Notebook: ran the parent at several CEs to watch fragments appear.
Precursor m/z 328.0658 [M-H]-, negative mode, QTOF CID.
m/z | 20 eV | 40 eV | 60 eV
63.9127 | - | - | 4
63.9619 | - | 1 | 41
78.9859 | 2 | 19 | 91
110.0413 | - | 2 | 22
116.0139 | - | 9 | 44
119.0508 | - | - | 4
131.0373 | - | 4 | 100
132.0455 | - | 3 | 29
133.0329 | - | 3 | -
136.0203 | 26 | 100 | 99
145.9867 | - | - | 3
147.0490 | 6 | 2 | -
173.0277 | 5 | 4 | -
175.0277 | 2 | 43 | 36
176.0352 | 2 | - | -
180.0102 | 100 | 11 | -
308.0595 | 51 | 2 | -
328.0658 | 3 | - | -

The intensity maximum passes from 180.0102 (C8H3FNO3-) at low energy to 131.0373 (C8H5NO-) at high energy.
Top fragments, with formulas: 308.0595 C14H14NO5S-; 180.0102 C8H3FNO3-; 175.0277 C9H5NO3-; 136.0203 C7H3FNO-; 132.0455 C8H6NO-; 131.0373 C8H5NO-; 116.0139 C7H2NO-; 110.0413 C6H5FN-. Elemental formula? C14H16FNO5S. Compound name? 3-[2-(cyclopentanesulfonyl)acetamido]-4-fluorobenzoic acid. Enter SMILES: C1CCC(S(=O)(=O)CC(=O)Nc2cc(C(=O)O)ccc2F)C1.
